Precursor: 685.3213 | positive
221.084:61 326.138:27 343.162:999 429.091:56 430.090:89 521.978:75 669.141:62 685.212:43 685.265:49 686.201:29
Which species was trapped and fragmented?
[2M+H]+
Give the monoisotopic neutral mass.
342.1555
State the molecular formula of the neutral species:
C17H21F3N2O2
Instrument:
Bruker timsTOF Pro 2
CE:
20 eV
